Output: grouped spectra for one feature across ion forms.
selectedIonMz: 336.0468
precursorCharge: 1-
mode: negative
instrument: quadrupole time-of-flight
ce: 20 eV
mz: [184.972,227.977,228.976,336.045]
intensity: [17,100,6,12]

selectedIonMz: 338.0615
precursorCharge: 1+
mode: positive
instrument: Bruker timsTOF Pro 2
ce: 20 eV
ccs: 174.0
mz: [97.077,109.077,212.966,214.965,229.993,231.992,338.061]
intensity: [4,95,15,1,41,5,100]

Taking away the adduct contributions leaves 337.0541 from 336.0468 as [M-H]-, 337.0542 from 338.0615 as [M+H]+.
1. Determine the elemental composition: C13H16BrN5O
2. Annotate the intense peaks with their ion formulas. from the [M-H]- precursor, 227.977 C7H7BrN3O-; 184.972 C6H6BrN2-
3. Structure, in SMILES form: Cc1nc(CNC(=O)c2[nH]nc(C3CC3)c2Br)[nH]c1C
4. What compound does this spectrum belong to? 4-bromo-3-cyclopropyl-N-[(4,5-dimethyl-1H-imidazol-2-yl)methyl]-1H-pyrazole-5-carboxamide
